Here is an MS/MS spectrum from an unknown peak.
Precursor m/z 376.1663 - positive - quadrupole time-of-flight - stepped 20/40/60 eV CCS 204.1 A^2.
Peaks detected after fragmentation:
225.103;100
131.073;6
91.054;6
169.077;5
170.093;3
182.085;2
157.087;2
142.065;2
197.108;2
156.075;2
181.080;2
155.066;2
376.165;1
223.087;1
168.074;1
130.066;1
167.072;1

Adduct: [M+H]+
Neutral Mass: 375.1583
Precursor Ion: C22H22N3O3+
Fragments: 225.103 C14H13N2O+, 169.077 C11H9N2+, 91.054 C7H7+
Formula: C22H21N3O3
Groups: ester; amide; benzene ring; pyrazole
Smiles: CC(=O)Nc1ccc(OC(=O)c2nn(-c3ccc(C)cc3)c3c2CCC3)cc1
Name: 4-acetamidophenyl 1-(4-methylphenyl)-1H,4H,5H,6H-cyclopenta[c]pyrazole-3-carboxylate
